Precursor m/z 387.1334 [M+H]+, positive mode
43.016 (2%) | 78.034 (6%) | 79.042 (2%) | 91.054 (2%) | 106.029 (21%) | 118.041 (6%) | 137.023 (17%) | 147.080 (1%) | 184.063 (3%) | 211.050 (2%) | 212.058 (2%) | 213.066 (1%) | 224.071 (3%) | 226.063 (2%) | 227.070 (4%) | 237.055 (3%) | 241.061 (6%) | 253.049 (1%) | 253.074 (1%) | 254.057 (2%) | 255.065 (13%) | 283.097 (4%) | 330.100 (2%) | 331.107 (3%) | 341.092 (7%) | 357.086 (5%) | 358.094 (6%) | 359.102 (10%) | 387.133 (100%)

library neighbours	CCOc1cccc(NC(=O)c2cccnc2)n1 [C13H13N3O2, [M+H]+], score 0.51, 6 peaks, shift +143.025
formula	C23H18N2O4
class	Phenylpropanoids and polyketides > Flavonoids
smiles	CCOc1ccccc1-c1cc(=O)c2ccc(NC(=O)c3ccncc3)cc2o1
instrument	Orbitrap ID-X
collision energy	stepped or merged NCE 15/20/45/60
